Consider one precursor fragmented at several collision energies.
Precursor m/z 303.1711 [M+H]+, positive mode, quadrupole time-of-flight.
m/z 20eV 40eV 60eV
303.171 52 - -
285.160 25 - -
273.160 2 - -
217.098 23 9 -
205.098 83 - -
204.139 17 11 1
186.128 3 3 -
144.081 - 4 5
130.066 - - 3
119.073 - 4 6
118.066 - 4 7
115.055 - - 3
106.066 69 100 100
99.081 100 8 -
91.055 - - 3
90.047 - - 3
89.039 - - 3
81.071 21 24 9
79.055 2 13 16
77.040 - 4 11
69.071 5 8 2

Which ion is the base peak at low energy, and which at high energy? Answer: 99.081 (C6H11O+) and 106.066 (C7H8N+), respectively.
Top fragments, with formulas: 285.160 C17H21N2O2+; 217.098 C12H13N2O2+; 205.098 C11H13N2O2+; 204.139 C13H18NO+; 106.066 C7H8N+; 99.081 C6H11O+; 81.071 C6H9+; 79.055 C6H7+. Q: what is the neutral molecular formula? C17H22N2O3. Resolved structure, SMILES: CC1COCCC1Nc1ccc(CC2CC(=O)NC2=O)cc1.
